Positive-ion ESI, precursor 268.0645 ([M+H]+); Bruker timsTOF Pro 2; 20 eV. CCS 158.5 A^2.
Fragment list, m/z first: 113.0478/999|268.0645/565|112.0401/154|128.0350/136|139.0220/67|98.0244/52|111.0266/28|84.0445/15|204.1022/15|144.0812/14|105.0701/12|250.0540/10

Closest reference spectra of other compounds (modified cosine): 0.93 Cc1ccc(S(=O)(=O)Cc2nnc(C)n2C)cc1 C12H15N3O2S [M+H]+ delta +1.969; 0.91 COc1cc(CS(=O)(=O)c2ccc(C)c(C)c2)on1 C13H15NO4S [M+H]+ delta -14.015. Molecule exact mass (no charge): 267.0565. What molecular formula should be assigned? C12H13NO4S. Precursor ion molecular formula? C12H14NO4S+. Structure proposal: COc1cc(CS(=O)(=O)c2ccccc2C)on1.
